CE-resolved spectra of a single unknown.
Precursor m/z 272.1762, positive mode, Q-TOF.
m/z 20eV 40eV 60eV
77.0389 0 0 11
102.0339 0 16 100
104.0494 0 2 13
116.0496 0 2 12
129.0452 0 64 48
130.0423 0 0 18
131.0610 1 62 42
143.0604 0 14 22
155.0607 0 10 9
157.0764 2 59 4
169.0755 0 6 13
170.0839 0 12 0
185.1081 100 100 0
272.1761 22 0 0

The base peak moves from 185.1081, C12H13N2+, at the lowest energy to 102.0339, C7H4N+, at the highest.
Adduct: [M+H]+
Fragments: 185.1081 C12H13N2+, 170.0839 C11H10N2+, 169.0755 C11H9N2+, 157.0764 C10H9N2+, 143.0604 C9H7N2+, 131.0610 C8H7N2+, 129.0452 C8H5N2+, 116.0496 C8H6N+
Formula: C16H21N3O
Smiles: N#Cc1ccc(N2CCC(NC3CC(O)C3)CC2)cc1
